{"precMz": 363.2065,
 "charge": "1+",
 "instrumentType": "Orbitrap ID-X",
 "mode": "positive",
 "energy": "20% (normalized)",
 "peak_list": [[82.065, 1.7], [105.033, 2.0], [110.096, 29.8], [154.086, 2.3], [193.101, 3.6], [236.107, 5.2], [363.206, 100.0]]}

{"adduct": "[M+H]+", "formula": "C23H26N2O2", "fragments": "236.107 C16H14NO+, 193.101 C15H13+, 110.096 C7H12N+", "class": "1-phenyltetrahydroisoquinolines", "smiles": "O=C(OC1CN2CCC1CC2)N1CCc2ccccc2C1c1ccccc1", "name": "Solifenacin"}
